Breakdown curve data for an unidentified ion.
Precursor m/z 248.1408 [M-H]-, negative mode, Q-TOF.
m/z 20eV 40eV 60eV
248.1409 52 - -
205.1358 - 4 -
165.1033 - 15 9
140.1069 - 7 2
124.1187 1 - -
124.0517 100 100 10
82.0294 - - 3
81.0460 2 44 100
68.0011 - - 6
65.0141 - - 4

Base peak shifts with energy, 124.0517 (C5H6N3O-) first, then 81.0460 (C4H5N2-) at the top of the ramp.
Q: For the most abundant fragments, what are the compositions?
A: 124.0517 C5H6N3O-; 81.0460 C4H5N2-
Q: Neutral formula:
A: C13H19N3O2
Q: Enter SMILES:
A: Cc1cc(NC(=O)C2CCCCCC2)nc(=O)[nH]1
